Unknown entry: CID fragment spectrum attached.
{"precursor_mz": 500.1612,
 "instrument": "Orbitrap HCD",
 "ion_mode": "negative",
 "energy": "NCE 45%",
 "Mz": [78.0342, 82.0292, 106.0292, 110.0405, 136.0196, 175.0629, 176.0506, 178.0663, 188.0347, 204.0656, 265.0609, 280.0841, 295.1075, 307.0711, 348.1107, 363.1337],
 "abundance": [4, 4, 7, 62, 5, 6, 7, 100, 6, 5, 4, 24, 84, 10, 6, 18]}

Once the [M-H]- adduct is accounted for, M = 500.1612 + 1.0073 = 501.1685 Da.
Of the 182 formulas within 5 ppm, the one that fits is C28H24FN3O5 (-3.0 ppm, RDBE 18).
Fragment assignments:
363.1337 C21H19N2O4-, loss of C7H4FNO
348.1107 C20H16N2O4-, loss of C8H7FNO
307.0711 C17H11N2O4-, loss of C11H12FNO
295.1075 C17H15N2O3-, loss of C11H8FNO2
280.0841 C16H12N2O3-, loss of C12H11FNO2
204.0656 C11H10NO3-, loss of C17H13FN2O2
188.0347 C10H6NO3-, loss of C18H17FN2O2
110.0405 C6H5FN-, loss of C22H18N2O5
106.0292 C6H4NO-, loss of C22H19FN2O4
The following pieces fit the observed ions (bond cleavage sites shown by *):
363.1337 *C1(C(=O)Nc2ccc(Oc3ccnc4cc(OC)c(OC)cc34)cc2)CC1
295.1075 *Nc1ccc(Oc2ccnc3cc(OC)c(OC)cc23)cc1
204.0656 *Oc1ccnc2cc(OC)c(OC)cc12
110.0405 *Nc1ccc(F)cc1
Which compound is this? Cabozantinib, C28H24FN3O5, SMILES COc1cc2nccc(Oc3ccc(NC(=O)C4(C(=O)Nc5ccc(F)cc5)CC4)cc3)c2cc1OC.
